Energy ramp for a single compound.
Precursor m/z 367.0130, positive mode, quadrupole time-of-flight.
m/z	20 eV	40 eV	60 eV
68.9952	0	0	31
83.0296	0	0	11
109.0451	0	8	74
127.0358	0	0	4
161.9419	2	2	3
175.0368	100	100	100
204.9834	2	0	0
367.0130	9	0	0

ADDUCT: [M+H]+
FORMULA: C13H10ClF3N2O3S
SMILES: c1(Cl)c(O)nsc1C(=O)N(C)Cc1ccc(OC(F)(F)F)cc1
NAME: 4-chloro-3-hydroxy-N-methyl-N-{[4-(trifluoromethoxy)phenyl]methyl}-1,2-thiazole-5-carboxamide
